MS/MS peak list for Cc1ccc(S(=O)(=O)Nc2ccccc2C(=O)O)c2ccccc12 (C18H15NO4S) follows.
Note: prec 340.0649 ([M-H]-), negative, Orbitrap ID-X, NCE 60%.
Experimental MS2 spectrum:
{91.0421, 61} (C6H5N-),{92.0500, 55} (C6H6N-),{155.0039, 6} (C6H5NO2S-),{157.0651, 14},{216.0810, 3},{230.0966, 100},{232.1123, 57},{296.0744, 7} (C17H14NO2S-)
